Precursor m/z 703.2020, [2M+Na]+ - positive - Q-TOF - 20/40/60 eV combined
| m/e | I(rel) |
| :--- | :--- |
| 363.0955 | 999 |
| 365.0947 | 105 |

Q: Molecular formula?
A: C16H18F2N2O2S
